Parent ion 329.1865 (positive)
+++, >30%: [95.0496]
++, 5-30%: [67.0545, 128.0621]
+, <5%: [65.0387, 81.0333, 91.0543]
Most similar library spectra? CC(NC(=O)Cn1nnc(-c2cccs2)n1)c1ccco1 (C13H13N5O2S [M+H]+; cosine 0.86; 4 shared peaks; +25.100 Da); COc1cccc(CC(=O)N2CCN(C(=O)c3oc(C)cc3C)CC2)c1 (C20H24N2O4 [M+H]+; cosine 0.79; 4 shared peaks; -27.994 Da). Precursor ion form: [M+H]+. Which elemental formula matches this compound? C19H24N2O3. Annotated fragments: 128.0621 C10H8+, 95.0496 C6H7O+, 67.0545 C5H7+, 65.0387 C5H5+. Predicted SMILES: CC(c1ccco1)N(C)C(=O)NCC1CCOC1c1ccccc1. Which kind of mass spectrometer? Bruker timsTOF Pro 2. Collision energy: 60 eV. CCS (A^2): 179.0.
